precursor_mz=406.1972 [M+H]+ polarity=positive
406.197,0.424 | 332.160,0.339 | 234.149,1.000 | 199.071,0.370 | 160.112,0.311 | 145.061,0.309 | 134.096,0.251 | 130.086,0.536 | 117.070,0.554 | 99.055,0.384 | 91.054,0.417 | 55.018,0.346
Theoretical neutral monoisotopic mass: 405.1900. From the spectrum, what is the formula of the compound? C20H27N3O6. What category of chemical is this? Organic acids and derivatives > Carboxylic acids and derivatives > Amino acids, peptides, and analogues. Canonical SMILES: CCOC(=O)C(CCc1ccccc1)NC(C)C(=O)N1C(=O)N(C)CC1C(=O)O. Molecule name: imidapril. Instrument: Orbitrap ID-X, MSn scans merged into one pseudo-MS2. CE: NCE 20/30/40/60 merged.
